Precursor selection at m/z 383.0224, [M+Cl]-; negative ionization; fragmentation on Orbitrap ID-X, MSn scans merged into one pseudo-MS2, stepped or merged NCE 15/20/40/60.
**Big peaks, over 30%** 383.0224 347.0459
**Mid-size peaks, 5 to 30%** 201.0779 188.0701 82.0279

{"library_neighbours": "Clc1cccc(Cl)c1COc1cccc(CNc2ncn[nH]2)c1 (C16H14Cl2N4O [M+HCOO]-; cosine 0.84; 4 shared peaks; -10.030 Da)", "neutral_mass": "348.0545", "formula": "C16H14Cl2N4O", "fragments": "347.0459 C16H13Cl2N4O-, 188.0701 C9H8N4O-, 82.0279 C2H2N4-", "groups": "benzene ring, aryl chloride", "smiles": "c1(COc2cccc(CNc3ncn[nH]3)c2)ccc(Cl)cc1Cl", "name": "N-{3-[(2,4-dichlorobenzyl)oxy]benzyl}-1H-1,2,4-triazol-3-amine"}
